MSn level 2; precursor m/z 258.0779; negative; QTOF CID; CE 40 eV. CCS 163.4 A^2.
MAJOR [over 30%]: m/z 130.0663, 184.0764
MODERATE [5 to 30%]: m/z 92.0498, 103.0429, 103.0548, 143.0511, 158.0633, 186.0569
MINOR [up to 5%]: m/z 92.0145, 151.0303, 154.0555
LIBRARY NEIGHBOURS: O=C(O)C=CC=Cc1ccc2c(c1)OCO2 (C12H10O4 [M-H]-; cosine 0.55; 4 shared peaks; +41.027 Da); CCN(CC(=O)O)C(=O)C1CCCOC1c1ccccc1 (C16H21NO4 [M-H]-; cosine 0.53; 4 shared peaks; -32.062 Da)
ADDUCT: [M-H]-
FORMULA: C14H13NO4
FRAGMENTS: 186.0569 C11H8NO2-, 184.0764 C12H10NO-, 158.0633 C10H8NO-, 130.0663 C9H8N-, 103.0548 C8H7-, 103.0429 C7H5N-, 92.0498 C6H6N-
RDBE: 9
SMILES: O=C(O)CCc1ccc(NC(=O)c2ccoc2)cc1
